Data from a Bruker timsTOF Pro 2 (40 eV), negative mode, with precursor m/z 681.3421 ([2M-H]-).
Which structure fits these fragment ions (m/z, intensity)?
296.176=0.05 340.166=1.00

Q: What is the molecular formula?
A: C19H23N3O3
Q: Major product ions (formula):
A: 340.166 C19H22N3O3-; 296.176 C18H22N3O-
Q: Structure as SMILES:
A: Cc1nn(-c2ccc(C(=O)NC3CC3C)cc2)c(C)c1CCC(=O)O
